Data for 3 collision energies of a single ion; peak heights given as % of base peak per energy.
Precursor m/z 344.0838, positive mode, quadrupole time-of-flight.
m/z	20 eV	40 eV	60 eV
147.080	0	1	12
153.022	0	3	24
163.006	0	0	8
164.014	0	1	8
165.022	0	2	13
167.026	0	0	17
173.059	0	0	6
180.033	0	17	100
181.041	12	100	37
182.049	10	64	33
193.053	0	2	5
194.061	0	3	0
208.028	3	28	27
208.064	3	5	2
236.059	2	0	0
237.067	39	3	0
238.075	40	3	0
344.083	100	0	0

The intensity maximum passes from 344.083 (C14H19ClN3O3S+) at low energy to 180.033 (C8H7ClN3+) at high energy.
Question: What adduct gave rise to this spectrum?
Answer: [M+H]+
Question: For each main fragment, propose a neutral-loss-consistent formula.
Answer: 238.075 C11H13ClN3O+, 208.028 C9H7ClN3O+, 182.049 C8H9ClN3+, 180.033 C8H7ClN3+, 165.022 C8H6ClN2+, 153.022 C7H6ClN2+
Question: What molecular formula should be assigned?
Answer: C14H18ClN3O3S
Question: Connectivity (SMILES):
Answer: CC(C)S(=O)(=O)C(C)C(=O)Nc1nc2cc(Cl)ccc2n1C
Question: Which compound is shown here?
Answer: N-(5-chloro-1-methyl-1H-1,3-benzodiazol-2-yl)-2-(propane-2-sulfonyl)propanamide
